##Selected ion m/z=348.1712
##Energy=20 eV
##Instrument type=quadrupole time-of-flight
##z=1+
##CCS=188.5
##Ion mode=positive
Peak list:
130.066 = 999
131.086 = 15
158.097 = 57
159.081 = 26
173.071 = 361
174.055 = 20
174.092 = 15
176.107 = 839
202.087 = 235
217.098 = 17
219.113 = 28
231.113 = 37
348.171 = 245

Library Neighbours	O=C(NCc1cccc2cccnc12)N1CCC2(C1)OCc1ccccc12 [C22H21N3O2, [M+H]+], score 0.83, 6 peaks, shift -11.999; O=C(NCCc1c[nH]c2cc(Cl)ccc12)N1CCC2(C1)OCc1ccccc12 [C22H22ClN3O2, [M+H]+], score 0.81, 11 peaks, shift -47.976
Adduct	[M+H]+
Candidate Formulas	C15H26ClF4NO (+0.1 ppm), C21H21N3O2 (+1.6 ppm), C16H21F4N3O (+5.3 ppm), C15H26ClN3O4 (+7.9 ppm), C19H20F3N3 (+8.6 ppm); 51 CHNOPSFCl formulas within 10 ppm
Formula	C21H21N3O2
Fragments	202.087 C12H12NO2+, 176.107 C11H14NO+, 173.071 C10H9N2O+, 158.097 C11H12N+, 130.066 C9H8N+
Rdbe	13
Smiles	O=C(NCc1cccc2cc[nH]c12)N1CCC2(C1)OCc1ccccc12
Name	N-[(1H-indol-7-yl)methyl]-3H-spiro[2-benzofuran-1,3'-pyrrolidine]-1'-carboxamide
